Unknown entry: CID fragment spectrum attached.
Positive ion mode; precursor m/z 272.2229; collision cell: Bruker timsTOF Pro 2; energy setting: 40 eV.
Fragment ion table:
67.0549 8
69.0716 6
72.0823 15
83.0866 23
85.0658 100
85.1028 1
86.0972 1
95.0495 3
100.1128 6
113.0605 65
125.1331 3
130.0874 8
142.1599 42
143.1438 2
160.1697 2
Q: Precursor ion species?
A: [M+H]+
Q: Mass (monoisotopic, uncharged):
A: 271.2147
Q: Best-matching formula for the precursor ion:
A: C15H30NO3+
Q: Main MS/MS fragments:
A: 142.1599 C9H20N+; 113.0605 C6H9O2+; 85.0658 C5H9O+; 83.0866 C6H11+; 72.0823 C4H10N+
Q: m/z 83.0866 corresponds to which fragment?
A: C6H11+
Q: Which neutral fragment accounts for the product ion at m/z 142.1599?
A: C6H10O3
Q: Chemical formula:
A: C15H29NO3
Q: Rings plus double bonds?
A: 2
Q: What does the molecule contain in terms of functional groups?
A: amide, alcohol
Q: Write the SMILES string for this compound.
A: CC(C)C(CO)C(NC(=O)C1CCCOC1)C(C)C
Q: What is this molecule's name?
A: N-[1-hydroxy-4-methyl-2-(propan-2-yl)pentan-3-yl]oxane-3-carboxamide
